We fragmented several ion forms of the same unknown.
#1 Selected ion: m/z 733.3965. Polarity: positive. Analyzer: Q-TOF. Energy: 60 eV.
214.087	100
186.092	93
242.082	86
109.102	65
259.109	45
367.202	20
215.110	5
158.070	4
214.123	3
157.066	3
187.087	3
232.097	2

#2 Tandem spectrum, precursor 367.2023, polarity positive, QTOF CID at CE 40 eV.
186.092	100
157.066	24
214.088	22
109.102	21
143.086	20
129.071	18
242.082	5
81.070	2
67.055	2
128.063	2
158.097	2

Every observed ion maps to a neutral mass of 366.1946 from 733.3965 as [2M+H]+, 366.1950 from 367.2023 as [M+H]+.
FORMULA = C22H26N2O3
FRAGMENTS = from the [2M+H]+ precursor, 259.109 C14H15N2O3+; 242.082 C14H12NO3+; 214.087 C13H12NO2+; 186.092 C12H12NO+; 109.102 C8H13+
SMILES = O=C(CN1C(=O)CC2(CCc3ccccc32)C1=O)NCCC1=CCCCC1
